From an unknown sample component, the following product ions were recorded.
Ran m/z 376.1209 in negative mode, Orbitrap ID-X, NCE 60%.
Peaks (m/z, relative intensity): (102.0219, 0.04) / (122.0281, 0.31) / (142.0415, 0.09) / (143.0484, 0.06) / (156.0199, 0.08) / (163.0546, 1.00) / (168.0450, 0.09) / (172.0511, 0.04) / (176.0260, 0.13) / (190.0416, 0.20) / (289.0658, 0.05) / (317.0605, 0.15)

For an [M-H]- ion, the uncharged species has mass 376.1209 + 1.0073 = 377.1282 Da.
Got 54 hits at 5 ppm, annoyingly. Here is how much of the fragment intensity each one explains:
C20H16FN5O2 -1.7 ppm, 100%
C15H16F5N5O +1.8 ppm, 94%
C11H18F2N9O2P -2.0 ppm, 100%
C15H19N7O3S +3.1 ppm, 94%
Coverage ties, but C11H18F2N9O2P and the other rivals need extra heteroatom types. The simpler C20H16FN5O2 is right (-1.7 ppm; RDBE 15).
Interpreting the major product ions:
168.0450 C11H6NO-, loss of C9H9FN4O
143.0484 C8H5N3-, loss of C12H10FN2O2
Spectrum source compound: COc1ccc(C(=O)Nc2ccc(F)c(-n3nnnc3C)c2)c2ccccc12, C20H16FN5O2.
